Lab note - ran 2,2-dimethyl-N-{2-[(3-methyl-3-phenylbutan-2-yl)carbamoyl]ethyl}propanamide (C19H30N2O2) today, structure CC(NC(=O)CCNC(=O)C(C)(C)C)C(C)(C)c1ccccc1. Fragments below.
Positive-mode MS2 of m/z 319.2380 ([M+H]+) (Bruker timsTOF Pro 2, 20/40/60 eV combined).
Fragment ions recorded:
72.045|5 = C3H6NO+,85.065|4 = C5H9O+,91.055|45,102.092|2 = C5H12NO+,103.054|2 = C8H7+,105.070|40 = C8H9+,114.092|12 = C6H12NO+,147.118|38 = C11H15+,155.118|3 = C8H15N2O+,156.103|100 = C8H14NO2+,164.144|51 = C11H18N+,173.129|3 = C8H17N2O2+,218.155|23 = C14H20NO+,301.228|4 = C19H29N2O+,319.239|92 = C19H31N2O2+.
